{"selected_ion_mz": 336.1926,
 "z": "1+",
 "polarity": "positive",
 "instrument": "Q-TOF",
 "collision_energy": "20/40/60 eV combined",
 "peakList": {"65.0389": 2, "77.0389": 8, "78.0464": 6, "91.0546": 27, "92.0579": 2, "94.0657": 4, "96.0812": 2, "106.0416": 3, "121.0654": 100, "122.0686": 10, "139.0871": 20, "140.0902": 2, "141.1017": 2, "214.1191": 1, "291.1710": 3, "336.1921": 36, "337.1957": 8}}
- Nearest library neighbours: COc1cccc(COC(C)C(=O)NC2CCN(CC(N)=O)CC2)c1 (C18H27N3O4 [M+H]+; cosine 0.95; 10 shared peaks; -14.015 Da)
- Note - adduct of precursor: [M+H]+
- Which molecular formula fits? C17H25N3O4
- Precursor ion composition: C17H26N3O4+
- Neutral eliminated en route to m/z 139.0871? C10H15NO3
- SMILES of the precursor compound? COc1cccc(COCC(=O)NC2CCN(CC(N)=O)CC2)c1
